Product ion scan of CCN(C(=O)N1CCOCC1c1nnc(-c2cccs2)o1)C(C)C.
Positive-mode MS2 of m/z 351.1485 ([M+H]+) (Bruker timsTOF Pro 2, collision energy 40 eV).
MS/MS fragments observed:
mz,intensity
72.0450,100
114.0918,35
153.0122,17
86.0607,12
150.9963,4
236.0483,3
167.0276,2
Ion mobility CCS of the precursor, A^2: 182.8
